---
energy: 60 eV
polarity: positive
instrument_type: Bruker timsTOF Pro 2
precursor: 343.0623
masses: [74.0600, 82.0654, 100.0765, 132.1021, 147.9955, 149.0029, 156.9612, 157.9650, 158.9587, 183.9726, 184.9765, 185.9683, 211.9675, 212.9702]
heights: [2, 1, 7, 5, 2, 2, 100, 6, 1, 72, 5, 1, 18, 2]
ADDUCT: [M+H]+
FRAGMENTS: 211.9675 C9H4Cl2NO+, 183.9726 C8H4Cl2N+, 132.1021 C6H14NO2+, 100.0765 C5H10NO+
FORMULA: C15H16Cl2N2O3
SMILES: COCC1CN(C(=O)c2[nH]c3ccc(Cl)cc3c2Cl)CCO1
